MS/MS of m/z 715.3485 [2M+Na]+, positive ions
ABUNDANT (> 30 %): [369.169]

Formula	C21H22N4O
Fragments	369.169 C21H22N4NaO+
Instrument	Bruker timsTOF Pro 2
Collision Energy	60 eV
Ccs	273.9
